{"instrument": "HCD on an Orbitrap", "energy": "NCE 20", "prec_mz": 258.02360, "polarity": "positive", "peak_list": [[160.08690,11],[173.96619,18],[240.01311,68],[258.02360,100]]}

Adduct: [M+H]+
Which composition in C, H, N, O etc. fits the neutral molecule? C9H12BrN3O
Major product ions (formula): 240.01311 C9H11BrN3+, 173.96619 C4H5BrN3+, 160.08690 C9H10N3+
2D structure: OC1(CNc2ncncc2Br)CCC1
